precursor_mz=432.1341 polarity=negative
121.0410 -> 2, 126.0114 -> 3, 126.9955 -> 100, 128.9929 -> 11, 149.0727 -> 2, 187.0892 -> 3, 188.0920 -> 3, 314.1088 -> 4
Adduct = [M+HCOO]-
Neutral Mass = 387.1350
Candidate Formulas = C16H15F2N9O (-2.2 ppm), C19H27Cl2NO3 (-2.3 ppm), C20H22ClN3O3 (+2.4 ppm), C17H26Cl2F3NO (+4.0 ppm), C12H26ClN5O5S (+4.1 ppm); 110 CHNOPSFCl formulas within 10 ppm
Formula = C20H22ClN3O3
Fragments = 314.1088 C17H17ClN3O-, 126.9955 C6H4ClO-
Smiles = CC(Oc1ccccc1Cl)C(=O)NC1CCN(C(=O)c2ccncc2)CC1
Name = 2-(2-chlorophenoxy)-N-[1-(pyridine-4-carbonyl)piperidin-4-yl]propanamide
Instrument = Bruker timsTOF Pro 2
Collision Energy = 40 eV
Ccs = 204.8
